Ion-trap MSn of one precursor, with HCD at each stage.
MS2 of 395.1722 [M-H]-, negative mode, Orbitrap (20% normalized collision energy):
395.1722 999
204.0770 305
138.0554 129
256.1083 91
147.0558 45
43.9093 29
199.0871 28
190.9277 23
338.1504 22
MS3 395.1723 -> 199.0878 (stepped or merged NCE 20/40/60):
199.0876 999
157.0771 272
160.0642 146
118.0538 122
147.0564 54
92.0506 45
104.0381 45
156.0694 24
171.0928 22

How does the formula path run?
C21H23N4O4- -(C9H12N2O3)-> C12H11N2O-
FORMULA: C21H24N4O4
SMILES: Cc1ccc(-c2cc(C(=O)N(C)C3CCN(C(=O)c4cc(C)oc4C)C3)[nH]n2)o1
